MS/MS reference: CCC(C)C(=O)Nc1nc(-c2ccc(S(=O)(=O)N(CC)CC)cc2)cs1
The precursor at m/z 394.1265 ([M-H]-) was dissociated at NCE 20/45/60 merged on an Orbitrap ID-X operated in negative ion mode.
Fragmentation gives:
mz | Relative | assignment
:-: | :-: | :-:
125.072 | 21 | 
147.032 | 5 | 
174.025 | 9 | 
189.012 | 5 | 
258.082 | 46 | C14H14N2OS-
261.069 | 6 | 
309.060 | 4 | 
394.125 | 100 | C18H24N3O3S2-
